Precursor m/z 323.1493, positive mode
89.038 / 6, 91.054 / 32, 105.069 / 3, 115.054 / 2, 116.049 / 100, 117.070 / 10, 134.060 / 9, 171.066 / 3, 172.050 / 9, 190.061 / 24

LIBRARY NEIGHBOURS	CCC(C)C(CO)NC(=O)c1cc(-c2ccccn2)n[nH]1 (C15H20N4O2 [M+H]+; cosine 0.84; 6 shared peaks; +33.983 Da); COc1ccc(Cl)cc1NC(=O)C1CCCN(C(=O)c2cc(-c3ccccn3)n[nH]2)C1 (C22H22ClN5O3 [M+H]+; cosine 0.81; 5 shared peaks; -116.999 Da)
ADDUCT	[M+H]+
FORMULA	C18H18N4O2
FRAGMENTS	172.050 C9H6N3O+; 117.070 C9H9+; 116.049 C8H6N+; 91.054 C7H7+; 89.038 C7H5+
DIAGNOSTIC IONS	91.054 = benzyl/tropylium
SMILES	N(C(=O)c1cc(-c2ccccn2)n[nH]1)C(CO)Cc1ccccc1
INSTRUMENT	Orbitrap ID-X
COLLISION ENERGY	NCE 60%
